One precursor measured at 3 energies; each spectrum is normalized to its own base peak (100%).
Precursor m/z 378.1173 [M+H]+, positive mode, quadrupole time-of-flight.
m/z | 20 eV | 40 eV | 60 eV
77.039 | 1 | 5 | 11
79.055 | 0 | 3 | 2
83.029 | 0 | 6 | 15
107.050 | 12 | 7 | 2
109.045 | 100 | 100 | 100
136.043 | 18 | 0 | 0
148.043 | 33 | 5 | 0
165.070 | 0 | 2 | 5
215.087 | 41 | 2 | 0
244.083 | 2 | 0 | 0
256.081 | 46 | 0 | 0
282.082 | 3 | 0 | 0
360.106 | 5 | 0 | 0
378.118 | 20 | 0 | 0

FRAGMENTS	256.081 C12H15FNO2S+, 148.043 C5H10NO2S+, 136.043 C4H10NO2S+, 109.045 C7H6F+, 107.050 C7H7O+, 77.039 C6H5+
FORMULA	C19H20FNO4S
SMILES	O=C(COc1ccccc1)N(Cc1cccc(F)c1)C1CCS(=O)(=O)C1
